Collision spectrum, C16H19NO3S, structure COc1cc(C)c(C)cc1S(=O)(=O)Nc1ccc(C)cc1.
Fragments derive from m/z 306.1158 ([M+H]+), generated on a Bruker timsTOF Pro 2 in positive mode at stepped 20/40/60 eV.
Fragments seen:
Faint (up to 5%) | 91.0545 / 121.0651 / 135.0808 / 136.0880
Moderate (5 to 30%) | 77.0387 / 79.0544 / 94.0654 / 105.0699 / 122.0606 / 170.0277 / 199.0430
Intense (over 30%) | 106.0654
